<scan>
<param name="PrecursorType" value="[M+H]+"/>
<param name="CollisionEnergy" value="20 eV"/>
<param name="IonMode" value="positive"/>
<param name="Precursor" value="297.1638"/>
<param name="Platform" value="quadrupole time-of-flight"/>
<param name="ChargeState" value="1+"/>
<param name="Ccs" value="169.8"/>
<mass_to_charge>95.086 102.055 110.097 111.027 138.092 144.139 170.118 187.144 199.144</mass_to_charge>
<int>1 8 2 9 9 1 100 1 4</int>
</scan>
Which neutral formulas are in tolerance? C15H24N2O2S (+2.3 ppm), C14H29ClO2S (-3.9 ppm), C8H21FN8OS (+7.5 ppm), C16H25O3P (+8.1 ppm); 23 CHNOPSFCl formulas within 10 ppm
Which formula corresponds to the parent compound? C15H24N2O2S
Determine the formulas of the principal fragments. 199.144 C10H19N2O2+; 170.118 C9H16NO2+; 138.092 C8H12NO+; 111.027 C6H7S+
Report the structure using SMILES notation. COCC1CCCN(C(=O)NCc2ccc(C)s2)CC1
